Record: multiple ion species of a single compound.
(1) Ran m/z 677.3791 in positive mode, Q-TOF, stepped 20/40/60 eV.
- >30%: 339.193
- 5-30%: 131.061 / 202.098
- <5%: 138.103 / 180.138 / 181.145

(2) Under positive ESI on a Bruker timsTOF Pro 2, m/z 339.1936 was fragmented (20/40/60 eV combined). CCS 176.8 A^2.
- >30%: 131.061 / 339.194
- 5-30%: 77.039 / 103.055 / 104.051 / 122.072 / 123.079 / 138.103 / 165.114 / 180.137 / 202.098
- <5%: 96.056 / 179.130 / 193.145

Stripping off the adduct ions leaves 338.1859 from 677.3791 as [2M+H]+; 338.1863 from 339.1936 as [M+H]+.
formula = C18H22N6O
fragments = from the [M+H]+ precursor, 202.098 C11H12N3O+, 138.103 C7H12N3+, 131.061 C8H7N2+, 122.072 C6H8N3+, 77.039 C6H5+
smiles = CC(C)c1nnc2n1CCN(C(=O)Cn1ncc3ccccc31)C2C
name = 2-(1H-indazol-1-yl)-1-[8-methyl-3-(propan-2-yl)-5H,6H,7H,8H-[1,2,4]triazolo[4,3-a]pyrazin-7-yl]ethan-1-one
